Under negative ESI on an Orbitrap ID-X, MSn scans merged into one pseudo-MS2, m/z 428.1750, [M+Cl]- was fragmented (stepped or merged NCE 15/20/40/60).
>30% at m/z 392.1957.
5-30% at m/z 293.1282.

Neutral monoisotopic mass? 393.2052. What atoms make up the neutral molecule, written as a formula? C23H27N3O3. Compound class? Organic acids and derivatives / Carboxylic acids and derivatives. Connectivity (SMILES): COc1ccc(CCNC(=O)C(NC(=O)c2cc3ccccc3[nH]2)C(C)C)cc1. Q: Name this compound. EiM08-08651.
